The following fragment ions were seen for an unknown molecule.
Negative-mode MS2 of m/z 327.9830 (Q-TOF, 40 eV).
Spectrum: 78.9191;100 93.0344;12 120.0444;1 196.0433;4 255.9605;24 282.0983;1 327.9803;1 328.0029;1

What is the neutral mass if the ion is [M-H]-? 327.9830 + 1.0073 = 328.9903 Da.
The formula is C12H12BrNO5 (+1.2 ppm, RDBE 7).
The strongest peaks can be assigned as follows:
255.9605 C9H7BrNO3-, loss of C3H4O2
78.9191 Br-, loss of C12H11NO5; bromide
Identified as O=C(O)CCNC(=O)c1cc(Br)c2c(c1)OCCO2 (molecular formula C12H12BrNO5).
